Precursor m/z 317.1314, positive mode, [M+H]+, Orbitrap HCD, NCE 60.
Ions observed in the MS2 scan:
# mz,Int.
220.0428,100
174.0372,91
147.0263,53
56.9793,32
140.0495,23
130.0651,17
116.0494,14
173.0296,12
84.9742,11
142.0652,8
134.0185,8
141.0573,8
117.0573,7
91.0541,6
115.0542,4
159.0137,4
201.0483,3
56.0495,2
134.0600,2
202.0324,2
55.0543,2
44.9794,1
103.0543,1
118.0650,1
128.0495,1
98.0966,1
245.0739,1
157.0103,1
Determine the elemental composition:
C17H20N2O2S
Precursor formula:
C17H21N2O2S+
What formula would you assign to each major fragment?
201.0483 C11H9N2S+; 174.0372 C10H8NS+; 173.0296 C10H7NS+; 159.0137 C9H5NS+; 91.0541 C7H7+
Structural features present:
amide, benzene ring, thiazole
Annotated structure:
Cc1ccccc1-c1nc(C(=O)N2CCOCC(C)C2)cs1
